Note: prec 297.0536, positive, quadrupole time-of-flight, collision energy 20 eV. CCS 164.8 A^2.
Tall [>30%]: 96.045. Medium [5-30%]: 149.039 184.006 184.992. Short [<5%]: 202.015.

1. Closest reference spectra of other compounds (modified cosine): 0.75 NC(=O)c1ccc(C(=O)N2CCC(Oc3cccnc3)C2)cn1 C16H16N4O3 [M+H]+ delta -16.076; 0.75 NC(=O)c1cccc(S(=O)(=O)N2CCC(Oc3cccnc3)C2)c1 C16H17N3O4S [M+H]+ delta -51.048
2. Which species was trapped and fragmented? [M+H]+
3. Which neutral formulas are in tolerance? C15H8F4O2 (+0.9 ppm), C12H12N2O5S (-1.2 ppm), C20H8O3 (-3.4 ppm), C13H8N6OS (-5.8 ppm), C8H13F4O5P (+9.0 ppm); 67 CHNOPSFCl formulas within 10 ppm
4. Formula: C12H12N2O5S
5. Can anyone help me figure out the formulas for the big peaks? 184.992 C7H5O4S+; 184.006 C7H6NO3S+; 96.045 C5H6NO+
6. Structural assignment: CC(NS(=O)(=O)c1ccc(C(=O)O)cc1)c1ccon1
